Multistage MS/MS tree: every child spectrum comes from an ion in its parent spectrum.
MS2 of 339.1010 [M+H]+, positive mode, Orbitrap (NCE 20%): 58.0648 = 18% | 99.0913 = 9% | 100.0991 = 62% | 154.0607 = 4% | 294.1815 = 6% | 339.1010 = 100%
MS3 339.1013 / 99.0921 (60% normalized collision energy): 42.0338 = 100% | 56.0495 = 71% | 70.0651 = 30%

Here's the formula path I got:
C15H19N2O5S+, minus C10H8O5S gives C5H11N2+
1. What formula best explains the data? C15H18N2O5S
2. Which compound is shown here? 3-methyl-5-(4-methylpiperazin-1-yl)sulfonyl-1-benzofuran-2-carboxylic acid
3. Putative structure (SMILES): Cc1c(C(=O)O)oc2ccc(S(=O)(=O)N3CCN(C)CC3)cc12
